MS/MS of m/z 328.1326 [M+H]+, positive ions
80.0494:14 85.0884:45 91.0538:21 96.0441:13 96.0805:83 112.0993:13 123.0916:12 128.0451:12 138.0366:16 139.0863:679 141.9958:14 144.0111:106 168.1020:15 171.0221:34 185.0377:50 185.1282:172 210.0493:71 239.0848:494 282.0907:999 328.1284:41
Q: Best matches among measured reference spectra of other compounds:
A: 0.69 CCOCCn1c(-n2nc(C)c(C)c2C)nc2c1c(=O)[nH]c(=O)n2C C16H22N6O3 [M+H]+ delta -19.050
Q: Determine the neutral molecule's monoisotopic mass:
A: 327.1253
Q: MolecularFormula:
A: C14H21N3O4S
Q: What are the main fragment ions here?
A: 282.0907 C12H16N3O3S+, 239.0848 C11H15N2O2S+, 185.1282 C9H17N2O2+, 144.0111 C5H6NO2S+, 139.0863 C7H11N2O+
Q: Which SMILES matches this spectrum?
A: CCOC(=O)NCC1CCN(S(=O)(=O)c2cccnc2)CC1
Q: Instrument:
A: Orbitrap ID-X
Q: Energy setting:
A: 30% (normalized)
